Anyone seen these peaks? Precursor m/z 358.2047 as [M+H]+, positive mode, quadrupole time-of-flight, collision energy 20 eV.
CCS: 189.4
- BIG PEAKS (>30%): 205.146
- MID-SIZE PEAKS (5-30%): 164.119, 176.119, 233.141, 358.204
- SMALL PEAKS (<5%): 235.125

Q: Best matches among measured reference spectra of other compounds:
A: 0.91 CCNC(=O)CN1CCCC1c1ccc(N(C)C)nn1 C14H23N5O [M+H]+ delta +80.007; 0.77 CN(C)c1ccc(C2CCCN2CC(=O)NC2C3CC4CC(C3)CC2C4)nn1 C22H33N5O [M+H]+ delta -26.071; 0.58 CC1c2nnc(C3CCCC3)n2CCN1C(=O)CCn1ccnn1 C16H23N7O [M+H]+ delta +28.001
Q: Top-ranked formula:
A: C19H24FN5O
Q: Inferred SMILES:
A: CN(C)c1ccc(C2CCCN2CC(=O)NCc2ccccc2F)nn1
